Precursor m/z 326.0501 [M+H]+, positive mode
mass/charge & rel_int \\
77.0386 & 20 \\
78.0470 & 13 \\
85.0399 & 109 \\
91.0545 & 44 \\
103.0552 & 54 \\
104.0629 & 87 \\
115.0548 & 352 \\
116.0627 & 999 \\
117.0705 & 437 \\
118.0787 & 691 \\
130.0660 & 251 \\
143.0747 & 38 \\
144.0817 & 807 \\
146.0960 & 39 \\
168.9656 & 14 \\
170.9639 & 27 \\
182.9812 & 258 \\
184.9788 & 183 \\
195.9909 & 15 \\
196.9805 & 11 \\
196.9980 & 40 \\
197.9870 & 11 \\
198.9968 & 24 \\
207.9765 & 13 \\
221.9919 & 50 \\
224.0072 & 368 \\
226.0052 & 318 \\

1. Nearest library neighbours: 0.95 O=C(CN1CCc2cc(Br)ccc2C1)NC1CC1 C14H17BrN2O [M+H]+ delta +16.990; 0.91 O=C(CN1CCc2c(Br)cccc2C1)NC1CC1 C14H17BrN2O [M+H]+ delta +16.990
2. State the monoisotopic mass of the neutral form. 325.0426
3. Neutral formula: C13H16BrN3O2
4. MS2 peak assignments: 224.0072 C10H11BrN+, 144.0817 C10H10N+, 118.0787 C9H10+, 117.0705 C9H9+, 116.0627 C9H8+
5. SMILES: CNC(=O)NC(=O)CN1CCc2cc(Br)ccc2C1
6. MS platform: Bruker timsTOF Pro 2
7. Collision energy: 60 eV
8. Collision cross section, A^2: 168.9
